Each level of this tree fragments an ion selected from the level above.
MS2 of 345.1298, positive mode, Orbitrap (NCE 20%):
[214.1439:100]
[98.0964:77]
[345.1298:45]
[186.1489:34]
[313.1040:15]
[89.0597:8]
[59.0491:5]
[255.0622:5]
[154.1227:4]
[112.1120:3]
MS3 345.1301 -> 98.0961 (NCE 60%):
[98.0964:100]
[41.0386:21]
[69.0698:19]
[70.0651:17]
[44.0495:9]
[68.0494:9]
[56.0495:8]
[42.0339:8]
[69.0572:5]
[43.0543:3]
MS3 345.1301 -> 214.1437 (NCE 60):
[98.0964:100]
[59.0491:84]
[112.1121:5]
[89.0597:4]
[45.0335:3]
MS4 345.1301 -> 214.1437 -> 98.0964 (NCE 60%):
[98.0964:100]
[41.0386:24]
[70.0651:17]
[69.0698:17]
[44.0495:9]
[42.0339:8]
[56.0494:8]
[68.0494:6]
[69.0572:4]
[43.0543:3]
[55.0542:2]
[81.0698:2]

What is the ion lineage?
C15H25N2O3S2+ -(C9H13NO3S2)-> C6H12N+
C15H25N2O3S2+ -(C4H5NS2)-> C11H20NO3+ -(C5H8O3)-> C6H12N+
Question: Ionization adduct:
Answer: [M+H]+
Question: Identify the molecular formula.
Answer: C15H24N2O3S2
Question: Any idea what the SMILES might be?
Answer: COCC(OC)C(=O)N1CCC(CSc2nc(C)cs2)CC1
